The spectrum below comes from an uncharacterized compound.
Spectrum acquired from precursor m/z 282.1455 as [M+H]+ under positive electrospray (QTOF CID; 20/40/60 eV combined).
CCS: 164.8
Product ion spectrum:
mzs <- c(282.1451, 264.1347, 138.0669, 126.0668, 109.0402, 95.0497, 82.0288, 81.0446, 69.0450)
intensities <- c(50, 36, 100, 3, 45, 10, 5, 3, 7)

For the [M+H]+ case the neutral comes to 282.1455 - 1.0073 = 281.1382 Da.
Even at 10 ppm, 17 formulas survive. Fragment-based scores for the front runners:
C13H19N3O4 +2.4 ppm, 100%
C11H16FN7O -6.4 ppm, 100%
C12H22F2NO2P +9.3 ppm, 97%
Result: C13H19N3O4 (+2.4 ppm, RDBE 6). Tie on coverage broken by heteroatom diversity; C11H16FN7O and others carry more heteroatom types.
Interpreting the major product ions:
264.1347 C13H18N3O3+, loss of water (H2O)
138.0669 C6H8N3O+, loss of C7H12O3
126.0668 C5H8N3O+, loss of C8H12O3
109.0402 C5H5N2O+, loss of C8H15NO3
95.0497 C6H7O+, loss of C7H13N3O3
82.0288 C4H4NO+, loss of C9H16N2O3
81.0446 C4H5N2+, loss of C9H15NO4
69.0450 C3H5N2+, loss of C10H15NO4
Substructures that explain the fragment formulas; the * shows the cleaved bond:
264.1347 *C(=O)C(CNc1nccc(OC)n1)C1CCOCC1
138.0669 *CNc1nccc(OC)n1
126.0668 *Nc1nccc(OC)n1
109.0402 *c1nccc(OC)n1
Top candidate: 3-[(4-methoxypyrimidin-2-yl)amino]-2-(oxan-4-yl)propanoic acid, C13H19N3O4, SMILES COc1ccnc(NCC(C(=O)O)C2CCOCC2)n1
